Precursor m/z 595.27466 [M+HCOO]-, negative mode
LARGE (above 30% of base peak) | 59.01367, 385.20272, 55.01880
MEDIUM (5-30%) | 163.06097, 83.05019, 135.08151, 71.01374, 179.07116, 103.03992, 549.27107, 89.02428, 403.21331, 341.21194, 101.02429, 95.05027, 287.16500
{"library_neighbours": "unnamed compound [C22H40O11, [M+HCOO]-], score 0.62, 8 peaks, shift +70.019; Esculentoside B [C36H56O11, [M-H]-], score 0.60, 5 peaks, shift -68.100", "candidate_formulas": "C18H35F5N10O4 (+0.3 ppm), C29H42O10 (-2.4 ppm), C26H39FN6O4S (+4.9 ppm); 172 CHNOPSFCl formulas within 5 ppm", "formula": "C29H42O10", "diagnostic_ions": "59.01367 = acetate or sugar cross-ring ion", "class": "Lipids and lipid-like molecules / Steroids and steroid derivatives", "smiles": "CC1OC(OC2CCC3(C=O)C4CCC5(C)C(C6=CC(=O)OC6)CCC5(O)C4CCC3(O)C2)C(O)C(O)C1O", "name": "Convallatoxin", "instrument": "Orbitrap ID-X, MSn scans merged into one pseudo-MS2", "collision_energy": "merged NCE 20/30/40/60"}
